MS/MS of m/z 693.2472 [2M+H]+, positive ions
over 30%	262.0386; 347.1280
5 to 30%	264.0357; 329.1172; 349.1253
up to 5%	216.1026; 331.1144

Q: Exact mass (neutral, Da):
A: 346.1197
Q: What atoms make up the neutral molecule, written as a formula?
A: C17H19ClN4O2
Q: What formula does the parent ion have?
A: C34H39Cl2N8O4+
Q: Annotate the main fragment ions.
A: 262.0386 C12H9ClN3O2+
Q: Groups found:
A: amide; benzene ring; piperidine; pyrazole; aryl chloride
Q: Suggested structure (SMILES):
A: Clc1cn(C)nc1NC(=O)c1cccc(C(=O)N2CCCCC2)c1
Q: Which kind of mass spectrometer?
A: Bruker timsTOF Pro 2
Q: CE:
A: 20/40/60 eV combined
Q: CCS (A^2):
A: 252.5
